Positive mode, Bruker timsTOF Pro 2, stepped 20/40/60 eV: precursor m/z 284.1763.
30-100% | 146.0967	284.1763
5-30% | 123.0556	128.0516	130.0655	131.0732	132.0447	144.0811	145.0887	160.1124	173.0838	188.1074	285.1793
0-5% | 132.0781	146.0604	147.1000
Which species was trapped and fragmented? [M+H]+
Neutral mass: 283.1685
Composition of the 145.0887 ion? C10H11N+
Anyone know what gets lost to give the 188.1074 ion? C5H8N2
Predicted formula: C17H21N3O
In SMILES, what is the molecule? Cc1cnn(C)c1C(=O)N1c2ccccc2C(C)(C)C1C
